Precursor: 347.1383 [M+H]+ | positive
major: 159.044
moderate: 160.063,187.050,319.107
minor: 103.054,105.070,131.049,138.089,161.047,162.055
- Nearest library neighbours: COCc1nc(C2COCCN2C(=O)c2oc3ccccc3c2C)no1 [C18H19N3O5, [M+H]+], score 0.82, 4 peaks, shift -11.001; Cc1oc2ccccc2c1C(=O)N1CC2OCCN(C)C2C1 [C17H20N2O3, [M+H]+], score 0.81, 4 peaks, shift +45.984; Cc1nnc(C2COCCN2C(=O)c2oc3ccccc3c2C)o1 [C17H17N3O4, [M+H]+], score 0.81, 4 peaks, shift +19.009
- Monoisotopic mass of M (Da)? 346.1317
- Candidate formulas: C13H28ClFN2OS2 (-1.6 ppm), C21H18N2O3 (-2.1 ppm), C14H23FN4OS2 (+3.7 ppm); 42 CHNOPSFCl formulas within 5 ppm
- Based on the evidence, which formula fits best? C21H18N2O3
- Peak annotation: 319.107 C19H15N2O3+, 187.050 C10H7N2O2+, 162.055 C9H8NO2+, 160.063 C9H8N2O+, 159.044 C10H7O2+
- Losses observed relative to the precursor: C2H4 (ethylene) to 319.107
- Does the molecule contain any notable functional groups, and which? amide, benzene ring, pyridine, furan
- What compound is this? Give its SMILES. CCOc1ccc(NC(=O)c2oc3ccccc3c2C)c2cccnc12
- Instrument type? Orbitrap ID-X
- Which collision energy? NCE 60
